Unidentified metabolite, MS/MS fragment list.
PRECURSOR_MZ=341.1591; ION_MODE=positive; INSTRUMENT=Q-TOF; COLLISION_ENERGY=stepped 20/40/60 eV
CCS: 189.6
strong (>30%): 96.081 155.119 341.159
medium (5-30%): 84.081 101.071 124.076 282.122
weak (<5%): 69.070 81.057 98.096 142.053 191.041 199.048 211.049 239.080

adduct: [M+H]+
formula: C16H19F3N4O
smiles: CNC(=O)CN1CCC(Nc2ccc(C#N)c(C(F)(F)F)c2)CC1
name: 2-(4-{[4-cyano-3-(trifluoromethyl)phenyl]amino}piperidin-1-yl)-N-methylacetamide
